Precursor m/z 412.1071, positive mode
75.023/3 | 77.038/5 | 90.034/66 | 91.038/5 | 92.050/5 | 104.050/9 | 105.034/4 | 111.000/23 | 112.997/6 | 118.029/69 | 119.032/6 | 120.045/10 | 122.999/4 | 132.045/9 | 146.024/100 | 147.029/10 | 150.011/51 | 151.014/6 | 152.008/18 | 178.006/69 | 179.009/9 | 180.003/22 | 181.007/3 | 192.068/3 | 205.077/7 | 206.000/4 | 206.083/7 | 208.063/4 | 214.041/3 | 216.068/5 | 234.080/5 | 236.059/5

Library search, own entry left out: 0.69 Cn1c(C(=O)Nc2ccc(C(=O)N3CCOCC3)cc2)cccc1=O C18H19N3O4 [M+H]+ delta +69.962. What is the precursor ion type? [M+H]+. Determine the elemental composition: C21H18ClN3O4. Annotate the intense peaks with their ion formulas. 178.006 C9H5ClNO+, 150.011 C8H5ClN+, 146.024 C8H4NO2+, 132.045 C8H6NO+, 120.045 C7H6NO+, 118.029 C7H4NO+, 111.000 C6H4Cl+, 90.034 C6H4N+. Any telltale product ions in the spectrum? 105.034 = benzoyl, 77.038 = phenyl. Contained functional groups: amide, benzene ring, morpholine, aryl chloride. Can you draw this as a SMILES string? c1ccc(-c2cc(C(=O)Nc3cccc(C(=O)N4CCOCC4)c3)on2)cc1Cl. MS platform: Bruker timsTOF Pro 2. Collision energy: 60 eV. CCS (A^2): 209.7.
